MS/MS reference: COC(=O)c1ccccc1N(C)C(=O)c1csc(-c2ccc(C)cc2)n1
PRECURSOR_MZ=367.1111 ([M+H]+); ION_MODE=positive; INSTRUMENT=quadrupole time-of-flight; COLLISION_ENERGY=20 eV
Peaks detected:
{"mass_to_charge": [202.0328,335.0855,367.1117,220.0432], "y": [1.00,0.58,0.48,0.07]}
Ion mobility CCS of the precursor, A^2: 183.9
